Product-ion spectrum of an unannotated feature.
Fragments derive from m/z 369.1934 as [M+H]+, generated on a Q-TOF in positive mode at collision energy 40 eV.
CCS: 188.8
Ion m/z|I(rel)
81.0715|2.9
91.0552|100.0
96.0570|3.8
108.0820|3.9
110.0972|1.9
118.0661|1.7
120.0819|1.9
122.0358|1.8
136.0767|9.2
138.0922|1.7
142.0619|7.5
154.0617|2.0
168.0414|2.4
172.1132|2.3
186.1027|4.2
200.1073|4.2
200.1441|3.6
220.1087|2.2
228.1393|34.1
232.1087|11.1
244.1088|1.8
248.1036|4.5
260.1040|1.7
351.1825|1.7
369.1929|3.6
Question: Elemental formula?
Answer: C20H24N4O3
Question: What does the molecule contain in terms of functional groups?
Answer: carboxylic acid; amide; tertiary amine; benzene ring; pyrrolidine; pyrazole
Question: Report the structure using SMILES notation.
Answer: O=C(O)Cn1ccc(NC(=O)C2CN(Cc3ccccc3)CC23CCC3)n1
Question: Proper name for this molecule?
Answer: 2-(3-{6-benzyl-6-azaspiro[3.4]octane-8-amido}-1H-pyrazol-1-yl)acetic acid
